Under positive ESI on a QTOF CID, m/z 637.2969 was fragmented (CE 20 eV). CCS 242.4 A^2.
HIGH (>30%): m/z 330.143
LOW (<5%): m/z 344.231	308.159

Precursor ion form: [2M+Na]+
Exact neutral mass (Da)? 307.1532
Which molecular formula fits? C15H21N3O4
